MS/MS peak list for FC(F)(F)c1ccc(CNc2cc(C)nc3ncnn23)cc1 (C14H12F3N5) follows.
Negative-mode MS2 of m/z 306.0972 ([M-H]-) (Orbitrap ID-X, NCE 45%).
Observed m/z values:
strong (>30%): 133.0514 [C6H5N4-] 147.0545 [C6H5N5-]
medium (5-30%): 66.0092 93.0201 107.0358 120.0436 [C5H4N4-] 145.0265 [C7H4F3-] 306.0972 [C14H11F3N5-]
